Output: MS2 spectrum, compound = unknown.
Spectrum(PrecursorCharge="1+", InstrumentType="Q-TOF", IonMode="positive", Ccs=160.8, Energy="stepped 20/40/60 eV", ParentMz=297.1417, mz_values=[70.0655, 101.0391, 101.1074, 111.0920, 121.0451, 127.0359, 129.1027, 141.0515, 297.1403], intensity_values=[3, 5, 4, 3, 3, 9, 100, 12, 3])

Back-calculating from [M+H]+, 297.1417 - 1.0073 yields a neutral mass of 296.1344 Da.
26 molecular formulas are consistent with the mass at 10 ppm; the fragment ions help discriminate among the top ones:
C10H24N4O2S2 +1.2 ppm, 95%
C15H18F2N2O2 +2.7 ppm, 100%
C8H15F3N8O +7.9 ppm, 95%
m/z 121.0451: C8H6F+ (C15H18F2N2O2); unassigned (C10H24N4O2S2).
Formula C15H18F2N2O2 matches the most product ion signal (+2.7 ppm, 7 rings plus double bonds).
Annotated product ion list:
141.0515 C8H7F2+, loss of C7H12N2O2
129.1027 C6H13N2O+, loss of C9H6F2O
127.0359 C7H5F2+, loss of C8H14N2O2
101.1074 C5H13N2+, loss of C10H6F2O2
101.0391 C8H5+, loss of C7H14F2N2O2
70.0655 C4H8N+, loss of C11H11F2NO2; pyrrolinium (proline/pyrrolidine immonium)
Which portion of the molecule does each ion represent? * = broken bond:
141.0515 *CCc1ccc(F)c(F)c1
129.1027 *N(C)C1CCN(C)C1=O
127.0359 *Cc1ccc(F)c(F)c1
Hence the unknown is CN1CCC(N(C)C(=O)CCc2ccc(F)c(F)c2)C1=O, corresponding to C15H18F2N2O2.
